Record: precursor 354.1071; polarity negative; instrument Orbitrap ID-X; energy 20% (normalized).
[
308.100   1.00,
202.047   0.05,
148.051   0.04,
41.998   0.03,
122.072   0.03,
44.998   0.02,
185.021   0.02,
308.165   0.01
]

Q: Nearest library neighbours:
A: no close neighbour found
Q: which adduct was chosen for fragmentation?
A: [M+HCOO]-
Q: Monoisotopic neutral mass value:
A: 309.1089
Q: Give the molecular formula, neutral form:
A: C15H14F3N3O
Q: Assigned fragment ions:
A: 308.100 C15H13F3N3O-
Q: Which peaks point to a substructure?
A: 41.998 = cyanate
Q: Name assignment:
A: 1-{1H,4H,5H,6H,7H-IMIDAZO[4,5-C]PYRIDIN-5-YL}-2-[3-(TRIFLUOROMETHYL)PHENYL]ETHAN-1-ONE
Q: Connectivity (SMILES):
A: O=C(Cc1cccc(C(F)(F)F)c1)N1CCc2nc[nH]c2C1
